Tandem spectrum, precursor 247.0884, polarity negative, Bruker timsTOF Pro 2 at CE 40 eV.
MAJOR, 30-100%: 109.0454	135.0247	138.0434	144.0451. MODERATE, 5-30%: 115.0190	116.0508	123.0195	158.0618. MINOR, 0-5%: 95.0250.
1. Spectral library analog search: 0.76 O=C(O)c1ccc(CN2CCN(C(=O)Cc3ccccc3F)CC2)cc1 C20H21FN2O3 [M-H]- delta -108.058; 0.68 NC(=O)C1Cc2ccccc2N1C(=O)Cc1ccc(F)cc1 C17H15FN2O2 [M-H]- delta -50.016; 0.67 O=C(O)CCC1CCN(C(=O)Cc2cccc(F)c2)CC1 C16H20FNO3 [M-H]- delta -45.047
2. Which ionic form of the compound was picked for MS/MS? [M-H]-
3. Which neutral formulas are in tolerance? C8H14ClFN6 (+1.7 ppm), C13H13FN2O2 (-1.7 ppm), C6H10F2N8O (+4.5 ppm), C6H13FN8S (-4.5 ppm), C10H14F2N2O3 (-6.3 ppm); 17 CHNOPSFCl formulas within 10 ppm
4. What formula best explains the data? C13H13FN2O2
5. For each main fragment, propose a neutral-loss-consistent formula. 138.0434 C6H6N2O2-, 135.0247 C8H4FO-, 123.0195 C5H3N2O2-, 116.0508 C8H6N-, 115.0190 C8H3O-, 109.0454 C7H6F-, 95.0250 C4H3N2O-
6. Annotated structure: Cc1noc(C)c1NC(=O)Cc1ccccc1F
